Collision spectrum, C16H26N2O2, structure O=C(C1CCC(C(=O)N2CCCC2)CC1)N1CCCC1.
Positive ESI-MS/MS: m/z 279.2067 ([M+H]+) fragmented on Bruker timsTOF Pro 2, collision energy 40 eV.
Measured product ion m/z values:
72.081 ... 3
98.060 ... 97
126.092 ... 3
180.139 ... 100
208.134 ... 29
